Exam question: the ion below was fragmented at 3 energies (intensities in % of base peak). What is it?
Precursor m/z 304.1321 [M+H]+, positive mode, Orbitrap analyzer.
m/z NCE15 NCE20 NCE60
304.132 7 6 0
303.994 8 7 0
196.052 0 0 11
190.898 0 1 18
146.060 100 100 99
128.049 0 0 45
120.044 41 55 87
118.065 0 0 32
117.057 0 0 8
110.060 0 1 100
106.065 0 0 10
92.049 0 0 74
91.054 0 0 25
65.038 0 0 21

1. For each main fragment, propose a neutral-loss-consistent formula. 146.060 C9H8NO+; 128.049 C9H6N+; 118.065 C8H8N+; 106.065 C7H8N+; 91.054 C7H7+
2. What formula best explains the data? C20H17NO2
3. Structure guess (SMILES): COc1ccc2ccccc2c1C=Nc1cccc(C(C)=O)c1
